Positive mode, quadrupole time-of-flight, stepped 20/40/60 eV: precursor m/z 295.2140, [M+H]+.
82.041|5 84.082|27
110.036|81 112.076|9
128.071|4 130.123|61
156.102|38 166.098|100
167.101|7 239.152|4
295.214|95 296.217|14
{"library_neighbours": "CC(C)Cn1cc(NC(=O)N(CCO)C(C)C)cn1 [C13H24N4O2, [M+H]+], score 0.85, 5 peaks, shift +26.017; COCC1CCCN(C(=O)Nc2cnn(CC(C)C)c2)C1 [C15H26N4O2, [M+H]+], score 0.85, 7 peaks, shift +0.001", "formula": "C15H26N4O2", "fragments": "166.098 C8H12N3O+; 130.123 C7H16NO+; 110.036 C4H4N3O+", "groups": "urea, pyrrolidine, pyrazole", "smiles": "c1(NC(=O)N2CCC(COCC)C2)cnn(CC(C)C)c1"}
